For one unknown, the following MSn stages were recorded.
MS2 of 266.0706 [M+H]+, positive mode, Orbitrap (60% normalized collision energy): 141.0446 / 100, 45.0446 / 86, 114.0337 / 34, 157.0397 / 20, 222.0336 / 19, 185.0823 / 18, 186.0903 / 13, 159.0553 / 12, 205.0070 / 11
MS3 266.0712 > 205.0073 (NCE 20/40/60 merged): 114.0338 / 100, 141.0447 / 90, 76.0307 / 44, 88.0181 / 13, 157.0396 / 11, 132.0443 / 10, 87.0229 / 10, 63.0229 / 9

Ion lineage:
C10H12N5O2S+ -(CH7N3)-> C9H5N2O2S+
Anyone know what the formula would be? C10H11N5O2S
Please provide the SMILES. NS(=O)(=O)c1ccc(Nc2cc(N)ncn2)cc1
Which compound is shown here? 4-[(6-AMINO-4-PYRIMIDINYL)AMINO]BENZENESULFONAMIDE
